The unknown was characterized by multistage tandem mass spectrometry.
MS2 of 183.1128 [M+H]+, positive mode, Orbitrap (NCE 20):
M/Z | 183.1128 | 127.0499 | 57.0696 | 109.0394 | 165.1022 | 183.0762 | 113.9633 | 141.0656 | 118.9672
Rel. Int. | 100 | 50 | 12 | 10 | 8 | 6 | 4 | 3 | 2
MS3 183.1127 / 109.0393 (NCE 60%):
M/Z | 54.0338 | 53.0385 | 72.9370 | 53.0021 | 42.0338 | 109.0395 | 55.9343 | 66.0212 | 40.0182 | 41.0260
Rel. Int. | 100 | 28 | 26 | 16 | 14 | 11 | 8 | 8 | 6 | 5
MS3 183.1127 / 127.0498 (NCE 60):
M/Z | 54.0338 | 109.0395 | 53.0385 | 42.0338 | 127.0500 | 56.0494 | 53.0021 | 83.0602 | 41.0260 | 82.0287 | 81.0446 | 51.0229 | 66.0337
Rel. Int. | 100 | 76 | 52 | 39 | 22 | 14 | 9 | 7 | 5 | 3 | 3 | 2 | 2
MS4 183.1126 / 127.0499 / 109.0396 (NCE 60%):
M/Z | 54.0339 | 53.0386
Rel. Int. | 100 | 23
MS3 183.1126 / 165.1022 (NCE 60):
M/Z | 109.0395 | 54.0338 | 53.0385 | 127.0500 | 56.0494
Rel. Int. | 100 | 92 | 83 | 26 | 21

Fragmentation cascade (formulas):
C9H15N2O2+, minus C4H10O gives C5H5N2O+
C9H15N2O2+, minus C4H8 gives C5H7N2O2+, minus H2O gives C5H5N2O+
C9H15N2O2+, minus H2O gives C9H13N2O+
Q: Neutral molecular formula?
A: C9H14N2O2
Q: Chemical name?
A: 1-(butan-2-yl)-5-methyl-1H-pyrazole-3-carboxylic acid
Q: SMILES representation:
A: CCC(C)n1nc(C(=O)O)cc1C
